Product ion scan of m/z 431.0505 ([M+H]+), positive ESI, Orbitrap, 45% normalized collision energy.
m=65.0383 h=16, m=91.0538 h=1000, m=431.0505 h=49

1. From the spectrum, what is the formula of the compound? C22H15BrN4O
2. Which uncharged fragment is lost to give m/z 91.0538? C15H9BrN4O
3. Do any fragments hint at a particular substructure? 91.0538 = benzyl/tropylium
4. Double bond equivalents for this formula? 17
5. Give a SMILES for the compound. O=c1c2ccccc2n2c(-c3ccc(Br)cc3)nnc2n1Cc1ccccc1
